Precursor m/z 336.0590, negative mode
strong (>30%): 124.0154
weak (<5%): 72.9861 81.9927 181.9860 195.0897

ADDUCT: [M-H]-
NEUTRAL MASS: 337.0667
CANDIDATE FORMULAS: C10H11ClF3N7O (-0.9 ppm), C13H15N5O2S2 (-1.3 ppm), C12H14ClF6NO (-1.6 ppm), C13H12F5N3S (-2.8 ppm), C10H16N3O8P (-3.6 ppm); 96 CHNOPSFCl formulas within 10 ppm
FORMULA: C13H15N5O2S2
SMILES: c1cc(-c2nnc(NC(=O)CNC(=O)N3CCCC3)s2)cs1
INSTRUMENT: Bruker timsTOF Pro 2
COLLISION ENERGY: 60 eV
CCS: 184.8
